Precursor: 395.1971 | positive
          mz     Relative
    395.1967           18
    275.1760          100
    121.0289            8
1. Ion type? [M+H]+
2. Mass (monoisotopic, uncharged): 394.1893
3. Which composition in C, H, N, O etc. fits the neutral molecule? C23H26N2O4
4. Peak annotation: 275.1760 C16H23N2O2+; 121.0289 C7H5O2+
5. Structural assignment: O=C(COc1ccc2c(c1)CCCC2)N1CCN(C(=O)c2ccccc2O)CC1
6. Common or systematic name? 1-[4-(2-hydroxybenzoyl)piperazin-1-yl]-2-(5,6,7,8-tetrahydronaphthalen-2-yloxy)ethan-1-one
7. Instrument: Bruker timsTOF Pro 2
8. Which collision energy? 20 eV
9. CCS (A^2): 197.6
